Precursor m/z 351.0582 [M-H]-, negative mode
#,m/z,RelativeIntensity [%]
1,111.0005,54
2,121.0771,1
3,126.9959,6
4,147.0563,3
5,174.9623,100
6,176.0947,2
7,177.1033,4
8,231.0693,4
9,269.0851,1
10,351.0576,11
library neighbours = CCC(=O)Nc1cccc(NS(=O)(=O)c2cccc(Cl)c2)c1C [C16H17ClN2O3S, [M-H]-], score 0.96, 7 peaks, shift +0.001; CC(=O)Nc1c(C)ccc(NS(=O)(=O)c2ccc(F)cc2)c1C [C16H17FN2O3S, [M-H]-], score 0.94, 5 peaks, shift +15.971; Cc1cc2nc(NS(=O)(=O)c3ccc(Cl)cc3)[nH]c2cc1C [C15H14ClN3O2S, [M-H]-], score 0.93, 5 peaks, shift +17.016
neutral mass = 352.0648
candidate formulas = C11H20ClF3N2OS2 (-0.8 ppm), C16H17ClN2O3S (+1.8 ppm), C11H11F3N4O6 (+6.8 ppm), C19H10F6 (-9.1 ppm); 141 CHNOPSFCl formulas within 10 ppm
formula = C16H17ClN2O3S
precursor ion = C16H16ClN2O3S-
fragments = 177.1033 C10H13N2O-, 174.9623 C6H4ClO2S-, 111.0005 C6H4Cl-
smiles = CCC(=O)Nc1cccc(NS(=O)(=O)c2ccc(Cl)cc2)c1C
instrument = Bruker timsTOF Pro 2
collision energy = 40 eV
ccs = 180.7
